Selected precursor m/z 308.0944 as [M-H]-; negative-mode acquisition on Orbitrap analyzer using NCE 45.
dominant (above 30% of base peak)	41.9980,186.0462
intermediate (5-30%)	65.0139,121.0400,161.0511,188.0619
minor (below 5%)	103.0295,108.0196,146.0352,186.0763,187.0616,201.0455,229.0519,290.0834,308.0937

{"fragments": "188.0619 C10H7FN3-, 186.0462 C10H5FN3-, 161.0511 C9H6FN2-, 65.0139 C3HN2-, 41.9980 CNO-", "diagnostic_ions": "41.9980 = cyanate", "formula": "C16H12FN5O", "name": "N'-{[3-(4-fluorophenyl)-1H-pyrazol-4-yl]methylene}isonicotinohydrazide", "smiles": "O=C(NN=Cc1cn[nH]c1-c1ccc(F)cc1)c1ccncc1"}
